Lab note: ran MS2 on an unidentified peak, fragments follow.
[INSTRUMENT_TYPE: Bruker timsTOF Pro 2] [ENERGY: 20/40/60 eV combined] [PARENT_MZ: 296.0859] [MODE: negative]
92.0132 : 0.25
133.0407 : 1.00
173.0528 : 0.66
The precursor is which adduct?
[M-H]-
Deduce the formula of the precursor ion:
C13H12F2N3O3-
Base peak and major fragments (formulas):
173.0528 C7H7F2N2O-, 133.0407 C7H5N2O-, 92.0132 C5H2NO-
Propose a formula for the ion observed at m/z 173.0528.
C7H7F2N2O-
Fragment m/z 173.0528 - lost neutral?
C6H5NO2
Anyone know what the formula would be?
C13H13F2N3O3
Index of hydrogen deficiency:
8
Suggested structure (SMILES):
c1(CNC(=O)Nc2cccc(OCC(F)F)n2)ccco1
Can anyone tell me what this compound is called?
1-[6-(2,2-difluoroethoxy)pyridin-2-yl]-3-[(furan-2-yl)methyl]urea
